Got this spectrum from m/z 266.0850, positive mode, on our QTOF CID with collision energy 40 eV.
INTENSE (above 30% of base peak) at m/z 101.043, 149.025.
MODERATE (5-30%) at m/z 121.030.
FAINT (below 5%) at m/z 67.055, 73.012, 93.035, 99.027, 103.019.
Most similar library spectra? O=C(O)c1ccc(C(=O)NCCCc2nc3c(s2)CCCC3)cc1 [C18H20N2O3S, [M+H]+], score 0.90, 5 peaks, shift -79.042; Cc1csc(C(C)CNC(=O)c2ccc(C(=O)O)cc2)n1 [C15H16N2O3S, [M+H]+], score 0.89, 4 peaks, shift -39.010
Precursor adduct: [M+H]+
Which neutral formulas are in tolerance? C7H14F3NO6 (+1.5 ppm), C13H15NO3S (+1.7 ppm), C9H14F2N3O2P (-5.5 ppm), C5H11F4N5O3 (-7.8 ppm), C12H18Cl2FN (-8.7 ppm); 20 CHNOPSFCl formulas within 10 ppm
Molecular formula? C13H15NO3S
Write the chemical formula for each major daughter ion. 149.025 C8H5O3+, 121.030 C7H5O2+, 101.043 C5H9S+
Connectivity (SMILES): c1cc(C(=O)O)cc(C(=O)NCC2CCCS2)c1
